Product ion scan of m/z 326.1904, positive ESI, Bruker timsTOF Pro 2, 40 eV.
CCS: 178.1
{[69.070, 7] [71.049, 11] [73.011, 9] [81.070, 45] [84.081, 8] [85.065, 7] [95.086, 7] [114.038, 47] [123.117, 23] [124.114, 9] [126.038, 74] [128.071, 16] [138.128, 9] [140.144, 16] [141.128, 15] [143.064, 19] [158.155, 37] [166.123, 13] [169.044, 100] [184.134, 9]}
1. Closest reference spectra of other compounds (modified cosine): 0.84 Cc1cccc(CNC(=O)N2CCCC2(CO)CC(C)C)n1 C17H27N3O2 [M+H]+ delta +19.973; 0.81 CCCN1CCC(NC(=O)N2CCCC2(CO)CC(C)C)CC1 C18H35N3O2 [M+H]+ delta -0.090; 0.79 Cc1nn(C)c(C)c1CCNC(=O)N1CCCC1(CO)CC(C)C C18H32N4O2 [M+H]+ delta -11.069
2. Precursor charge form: [M+H]+
3. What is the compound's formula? C16H27N3O2S
4. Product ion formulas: 169.044 C7H9N2OS+; 126.038 C6H8NS+; 114.038 C5H8NS+
5. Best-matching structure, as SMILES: Cc1cnc(CCNC(=O)N2CCCC2(CO)CC(C)C)s1
